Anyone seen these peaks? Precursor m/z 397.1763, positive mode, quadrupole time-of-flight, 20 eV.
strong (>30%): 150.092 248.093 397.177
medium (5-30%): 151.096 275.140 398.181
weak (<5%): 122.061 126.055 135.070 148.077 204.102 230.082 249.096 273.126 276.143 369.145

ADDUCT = [M+H]+
FRAGMENTS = 275.140 C15H19N2O3+, 248.093 C13H14NO4+, 204.102 C12H14NO2+, 150.092 C9H12NO+, 126.055 C6H8NO2+
FORMULA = C22H24N2O5
RDBE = 12
GROUPS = amide, lactam, phenol, benzene ring
SMILES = Oc1ccc2c(c1)OCCN(C(=O)C1CC(=O)N(c3ccccc3OCC)C1)C2
